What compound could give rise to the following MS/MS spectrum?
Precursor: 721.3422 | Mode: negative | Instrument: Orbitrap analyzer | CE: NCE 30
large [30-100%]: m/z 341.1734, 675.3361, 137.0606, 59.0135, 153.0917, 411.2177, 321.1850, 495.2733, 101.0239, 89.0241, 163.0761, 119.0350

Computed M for [M+HCOO]-: 721.3422 - 44.9982 = 676.3440
337 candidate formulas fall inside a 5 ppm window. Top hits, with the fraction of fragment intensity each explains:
C33H52N6O5S2 -0.1 ppm, 100%
C38H46F2N4O5 +0.5 ppm, 100%
C25H45F5N10O6 -0.6 ppm, 100%
C36H52O12 -2.8 ppm, 100%
Tied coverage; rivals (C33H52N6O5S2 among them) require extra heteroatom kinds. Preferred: C36H52O12, -2.8 ppm, RDBE 11.
Annotated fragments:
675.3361 C36H51O12-, loss of formic acid from the adduct (CH2O2)
495.2733 C30H39O6-, loss of C7H14O8
411.2177 C25H31O5-, loss of C12H22O9
341.1734 C21H25O4-, loss of C16H28O10
321.1850 C22H25O2-, loss of C15H28O12
153.0917 C9H13O2-, loss of C28H40O12
137.0606 C8H9O2-, loss of C29H44O12
101.0239 C4H5O3-, loss of C33H48O11
59.0135 C2H3O2-, loss of C35H50O12; acetate or sugar cross-ring ion
Cleavage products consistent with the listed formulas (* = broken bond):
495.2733 *C1=CC2C(=CCC3C2(C)C(=O)CC2(C)C(C(C)(O)C(=O)C=CC(C)(C)O)C(O)CC32C)C(C)(C)C1=O
411.2177 *C(=O)C(C)(O)C1C(O)CC2(C)C3CC=C4C(C=C(*)C(=O)C4(C)C)C3(C)C(=O)CC12C
101.0239 *C(O)C(O)C(*)CO
Thus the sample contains Cucurbitacine I glucoside (C36H52O12), drawn as CC(C)(O)C=CC(=O)C(C)(O)C1C(O)CC2(C)C3CC=C4C(C=C(OC5OC(CO)C(O)C(O)C5O)C(=O)C4(C)C)C3(C)C(=O)CC12C.
Class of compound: Steroids and steroid derivatives / Steroidal glycosides
